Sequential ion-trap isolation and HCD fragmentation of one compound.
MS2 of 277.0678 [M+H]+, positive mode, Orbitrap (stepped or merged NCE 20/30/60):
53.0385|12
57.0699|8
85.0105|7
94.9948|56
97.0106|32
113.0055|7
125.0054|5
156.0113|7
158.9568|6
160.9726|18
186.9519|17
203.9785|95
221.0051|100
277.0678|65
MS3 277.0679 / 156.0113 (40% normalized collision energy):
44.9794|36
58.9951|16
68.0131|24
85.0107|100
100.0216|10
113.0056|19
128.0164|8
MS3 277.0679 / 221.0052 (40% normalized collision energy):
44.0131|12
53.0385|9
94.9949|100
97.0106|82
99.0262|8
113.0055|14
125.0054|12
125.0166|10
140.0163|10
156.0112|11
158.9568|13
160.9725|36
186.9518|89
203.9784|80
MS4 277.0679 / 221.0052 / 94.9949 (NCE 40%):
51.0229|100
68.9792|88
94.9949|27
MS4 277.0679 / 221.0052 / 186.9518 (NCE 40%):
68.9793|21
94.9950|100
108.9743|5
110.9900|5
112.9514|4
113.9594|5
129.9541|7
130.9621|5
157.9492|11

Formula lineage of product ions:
C10H17N2O3S2+, minus C4H8 gives C6H9N2O3S2+, minus CH6N2O3S gives C5H3S+
C10H17N2O3S2+, minus C4H8 gives C6H9N2O3S2+, minus H6N2 gives C6H3O3S2+
Based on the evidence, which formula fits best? C10H16N2O3S2
Elucidated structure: N(C(=O)c1cc(S(N)(=O)=O)c(C)s1)C(C)CC
